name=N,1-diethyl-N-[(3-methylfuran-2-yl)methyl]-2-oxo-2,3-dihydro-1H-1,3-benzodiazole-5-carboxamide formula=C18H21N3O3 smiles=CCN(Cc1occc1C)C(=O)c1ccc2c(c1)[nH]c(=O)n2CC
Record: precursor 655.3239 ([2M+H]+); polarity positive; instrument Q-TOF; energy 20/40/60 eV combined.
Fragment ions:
95.0493, 22% "C6H7O+"
189.0665, 100% "C10H9N2O2+"
234.1252, 5% "C12H16N3O2+"
246.1249, 8% "C13H16N3O2+"
328.1661, 93% "C18H22N3O3+"
CCS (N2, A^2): 206.3
